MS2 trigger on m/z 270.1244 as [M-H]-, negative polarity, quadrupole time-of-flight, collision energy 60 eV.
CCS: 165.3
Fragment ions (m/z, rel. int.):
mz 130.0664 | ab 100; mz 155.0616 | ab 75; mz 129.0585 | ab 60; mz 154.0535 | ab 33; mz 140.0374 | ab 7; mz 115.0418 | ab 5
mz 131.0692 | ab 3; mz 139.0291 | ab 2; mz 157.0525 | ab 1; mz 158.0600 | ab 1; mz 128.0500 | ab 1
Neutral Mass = 271.1321
Precursor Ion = C15H16N3O2-
Formula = C15H17N3O2
Smiles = Cc1ccc2[nH]c(C(=O)N3CCCC3C(N)=O)cc2c1
Name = (2R)-1-(5-methyl-1H-indole-2-carbonyl)pyrrolidine-2-carboxamide
